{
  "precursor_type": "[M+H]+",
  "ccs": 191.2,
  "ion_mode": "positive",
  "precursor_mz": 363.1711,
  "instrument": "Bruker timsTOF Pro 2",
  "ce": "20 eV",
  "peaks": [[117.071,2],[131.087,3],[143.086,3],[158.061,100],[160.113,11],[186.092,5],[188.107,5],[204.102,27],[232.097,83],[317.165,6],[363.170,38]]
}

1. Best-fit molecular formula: C22H22N2O3
2. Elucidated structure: O=C(O)C1(c2ccccc2)CCN(C(=O)c2cc3ccccc3n2C)CC1
